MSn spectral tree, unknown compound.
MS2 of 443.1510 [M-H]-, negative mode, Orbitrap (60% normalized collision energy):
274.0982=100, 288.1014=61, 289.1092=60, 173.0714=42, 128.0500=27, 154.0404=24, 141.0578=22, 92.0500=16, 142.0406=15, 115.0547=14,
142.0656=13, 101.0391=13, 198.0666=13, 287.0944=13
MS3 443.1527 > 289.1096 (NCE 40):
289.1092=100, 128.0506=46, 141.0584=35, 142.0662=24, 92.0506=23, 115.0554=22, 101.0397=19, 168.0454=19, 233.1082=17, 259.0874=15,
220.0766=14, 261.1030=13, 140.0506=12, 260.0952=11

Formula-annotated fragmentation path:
C25H20FN4O3- -(C8H7FO2)-> C17H13N4O-
{"formula": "C25H21FN4O3", "smiles": "COc1cccc(C(=O)NN=C(c2ccccc2F)c2c(C)[nH]n(-c3ccccc3)c2=O)c1"}
